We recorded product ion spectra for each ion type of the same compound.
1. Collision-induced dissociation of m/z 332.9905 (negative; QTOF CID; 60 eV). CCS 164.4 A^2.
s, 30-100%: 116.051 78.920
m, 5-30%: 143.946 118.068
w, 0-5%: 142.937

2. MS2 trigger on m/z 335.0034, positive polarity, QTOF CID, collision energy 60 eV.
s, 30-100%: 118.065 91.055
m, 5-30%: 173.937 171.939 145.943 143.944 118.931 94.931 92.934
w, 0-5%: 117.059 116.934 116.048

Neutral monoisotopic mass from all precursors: 333.9978 from 332.9905 as [M-H]-, 333.9961 from 335.0034 as [M+H]+.
FORMULA	C14H11BrN2O3
FRAGMENTS	from the [M-H]- precursor, 143.946 C4H3BrN-; 142.937 C4H2BrN-; 118.068 C8H8N-; 116.051 C8H6N-; 78.920 Br-
SMILES	O=C(O)C1CN(C(=O)c2cc(Br)c[nH]2)c2ccccc21
